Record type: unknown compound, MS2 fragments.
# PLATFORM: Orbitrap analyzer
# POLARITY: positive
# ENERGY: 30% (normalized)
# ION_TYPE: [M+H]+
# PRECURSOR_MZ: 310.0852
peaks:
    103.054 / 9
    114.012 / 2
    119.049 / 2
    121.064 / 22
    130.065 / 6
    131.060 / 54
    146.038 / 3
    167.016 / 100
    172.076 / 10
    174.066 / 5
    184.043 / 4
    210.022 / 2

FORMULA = C13H15N3O4S
RDBE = 8
SMILES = Cc1cc(C(=O)NCCc2ccc(S(N)(=O)=O)cc2)no1
